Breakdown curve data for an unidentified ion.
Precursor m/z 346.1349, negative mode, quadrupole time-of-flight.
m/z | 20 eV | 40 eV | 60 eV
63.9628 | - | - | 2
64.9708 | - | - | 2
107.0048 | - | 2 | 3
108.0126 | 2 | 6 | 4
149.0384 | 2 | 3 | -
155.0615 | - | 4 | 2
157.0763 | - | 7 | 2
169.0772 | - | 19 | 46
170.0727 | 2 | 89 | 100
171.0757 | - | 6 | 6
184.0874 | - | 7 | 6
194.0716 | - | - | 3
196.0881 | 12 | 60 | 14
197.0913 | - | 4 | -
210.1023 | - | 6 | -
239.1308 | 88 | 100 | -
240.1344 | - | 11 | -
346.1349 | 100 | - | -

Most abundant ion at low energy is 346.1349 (C16H20N5O2S-); at high energy it is 170.0727 (C10H8N3-).
ADDUCT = [M-H]-
FORMULA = C16H21N5O2S
SMILES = N1(c2ccnc(-c3ccccc3)n2)CCN(S(=O)(=O)NCC)CC1
NAME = N-ethyl-4-(2-phenylpyrimidin-4-yl)piperazine-1-sulfonamide
